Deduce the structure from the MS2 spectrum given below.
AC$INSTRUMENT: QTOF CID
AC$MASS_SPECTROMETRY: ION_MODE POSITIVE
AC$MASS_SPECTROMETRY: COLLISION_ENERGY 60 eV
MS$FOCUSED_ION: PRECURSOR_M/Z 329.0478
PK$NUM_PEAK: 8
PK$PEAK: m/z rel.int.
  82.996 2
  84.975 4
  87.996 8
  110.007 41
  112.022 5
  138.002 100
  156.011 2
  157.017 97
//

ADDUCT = [M+H]+
FORMULA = C12H13ClN4O3S
SMILES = Cc1c(Cl)c(C(=O)NCCc2nc(C(=O)O)cs2)nn1C
NAME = 2-{2-[(4-chloro-1,5-dimethyl-1H-pyrazol-3-yl)formamido]ethyl}-1,3-thiazole-4-carboxylic acid
